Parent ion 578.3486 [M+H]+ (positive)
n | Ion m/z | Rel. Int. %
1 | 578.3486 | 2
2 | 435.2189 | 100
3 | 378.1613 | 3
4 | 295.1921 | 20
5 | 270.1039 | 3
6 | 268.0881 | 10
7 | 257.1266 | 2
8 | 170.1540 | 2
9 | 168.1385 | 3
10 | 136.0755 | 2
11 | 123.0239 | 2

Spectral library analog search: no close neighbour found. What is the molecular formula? C33H44FN5O3. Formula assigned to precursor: C33H45FN5O3+. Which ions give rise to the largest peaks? 435.2189 C25H28FN4O2+; 378.1613 C22H21FN3O2+; 295.1921 C18H23N4+; 270.1039 C15H13FN3O+; 268.0881 C15H11FN3O+; 168.1385 C10H18NO+. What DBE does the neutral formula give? 14. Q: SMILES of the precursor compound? c12cc(CN3CCC(C(C)(C)O)CC3)ccc1nc(NC(=O)c1ccc(F)cc1)n2C1CCC(C(=O)NC(C)C)CC1. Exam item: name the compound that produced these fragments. Belizatinib. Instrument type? Orbitrap ID-X. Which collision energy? NCE 30.
